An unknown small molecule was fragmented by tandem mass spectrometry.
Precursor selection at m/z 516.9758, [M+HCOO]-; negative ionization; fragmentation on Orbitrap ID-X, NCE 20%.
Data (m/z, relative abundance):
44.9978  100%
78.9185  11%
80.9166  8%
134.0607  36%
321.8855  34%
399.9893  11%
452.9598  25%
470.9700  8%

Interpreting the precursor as [M+HCOO]- gives M = 516.9758 - 44.9982, i.e. 471.9776 Da.
Allowing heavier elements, C21H18Br2N2O fits at -2.1 ppm (RDBE 13).
Interpreting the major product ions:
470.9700 C21H17Br2N2O-, loss of formic acid from the adduct (CH2O2)
452.9598 C21H15Br2N2-, loss of CH4O3
321.8855 C12H6Br2N-, loss of C10H13NO3
134.0607 C8H8NO-, loss of C14H11Br2NO2
78.9185 Br-, loss of C22H19BrN2O3; bromide
Which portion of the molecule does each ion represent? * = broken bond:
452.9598 *C(CNc1ccccc1)Cn1c2ccc(Br)cc2c2cc(Br)ccc21
321.8855 *n1c2ccc(Br)cc2c2cc(Br)ccc21
134.0607 *C(O)CNc1ccccc1
On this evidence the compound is P7C3 (C21H18Br2N2O), SMILES OC(CNc1ccccc1)Cn1c2ccc(Br)cc2c2cc(Br)ccc21.
